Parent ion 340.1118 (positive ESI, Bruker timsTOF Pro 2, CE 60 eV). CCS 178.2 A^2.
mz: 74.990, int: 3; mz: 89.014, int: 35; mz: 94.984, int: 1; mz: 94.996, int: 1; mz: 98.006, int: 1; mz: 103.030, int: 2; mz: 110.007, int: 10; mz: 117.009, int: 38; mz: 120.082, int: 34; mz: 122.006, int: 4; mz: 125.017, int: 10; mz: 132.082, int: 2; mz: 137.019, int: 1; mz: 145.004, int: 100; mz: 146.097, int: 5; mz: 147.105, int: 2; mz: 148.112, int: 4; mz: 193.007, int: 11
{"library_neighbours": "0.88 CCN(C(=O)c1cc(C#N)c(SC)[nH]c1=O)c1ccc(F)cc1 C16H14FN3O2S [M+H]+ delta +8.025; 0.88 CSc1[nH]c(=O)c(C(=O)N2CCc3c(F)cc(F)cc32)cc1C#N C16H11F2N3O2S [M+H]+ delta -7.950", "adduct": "[M+H]+", "candidate_formulas": "C18H17N3O2S (+1.1 ppm), C17H22ClNO2S (-4.3 ppm), C12H19F2N3O4S (-5.6 ppm), C15H18ClF4NO (+9.5 ppm); 71 CHNOPSFCl formulas within 10 ppm", "formula": "C18H17N3O2S", "fragments": "193.007 C8H5N2O2S+; 145.004 C7HN2O2+; 120.082 C8H10N+; 117.009 C6HN2O+; 89.014 C5HN2+", "smiles": "CSc1[nH]c(=O)c(C(=O)N2CCCc3cc(C)ccc32)cc1C#N"}
